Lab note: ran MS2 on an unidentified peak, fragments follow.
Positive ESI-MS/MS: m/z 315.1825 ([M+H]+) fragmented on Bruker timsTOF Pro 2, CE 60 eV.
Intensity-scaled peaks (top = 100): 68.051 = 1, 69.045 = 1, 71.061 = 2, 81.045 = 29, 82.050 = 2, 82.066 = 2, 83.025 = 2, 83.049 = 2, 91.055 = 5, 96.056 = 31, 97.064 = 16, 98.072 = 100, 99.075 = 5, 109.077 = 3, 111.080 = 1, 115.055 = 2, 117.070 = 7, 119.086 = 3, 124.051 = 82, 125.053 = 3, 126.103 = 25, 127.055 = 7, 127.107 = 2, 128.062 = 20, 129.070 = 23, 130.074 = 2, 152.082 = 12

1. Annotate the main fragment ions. 152.082 C7H10N3O+, 129.070 C10H9+, 128.062 C10H8+, 126.103 C6H12N3+, 124.051 C5H6N3O+, 98.072 C4H8N3+, 96.056 C4H6N3+, 81.045 C4H5N2+
2. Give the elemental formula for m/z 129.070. C10H9+
3. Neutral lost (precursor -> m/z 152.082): C10H13NO
4. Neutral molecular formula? C17H22N4O2
5. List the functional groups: alcohol, urea, benzene ring, pyrazole
6. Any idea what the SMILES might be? CCn1ncc(C)c1NC(=O)NC1c2ccccc2CCC1O
